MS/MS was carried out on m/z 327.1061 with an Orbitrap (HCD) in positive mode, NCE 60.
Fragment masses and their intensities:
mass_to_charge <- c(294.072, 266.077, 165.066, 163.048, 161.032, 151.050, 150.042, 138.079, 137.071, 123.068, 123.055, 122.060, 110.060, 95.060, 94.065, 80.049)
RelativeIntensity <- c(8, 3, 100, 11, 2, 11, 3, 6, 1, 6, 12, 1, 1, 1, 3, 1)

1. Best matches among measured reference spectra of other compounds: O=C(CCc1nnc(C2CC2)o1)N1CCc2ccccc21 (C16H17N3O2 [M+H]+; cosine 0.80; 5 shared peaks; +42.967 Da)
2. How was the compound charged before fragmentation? [M+H]+
3. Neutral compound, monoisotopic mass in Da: 326.0991
4. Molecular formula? C14H13F3N4O2
5. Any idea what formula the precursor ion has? C14H14F3N4O2+
6. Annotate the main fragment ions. 294.072 C13H9F3N4O+, 165.066 C8H9N2O2+, 163.048 C6H6F3N2+, 151.050 C7H7N2O2+, 138.079 C7H10N2O+, 123.055 C6H7N2O+
7. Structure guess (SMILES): COc1cc(CNC(=O)c2cc(C(F)(F)F)nc(C)n2)ccn1
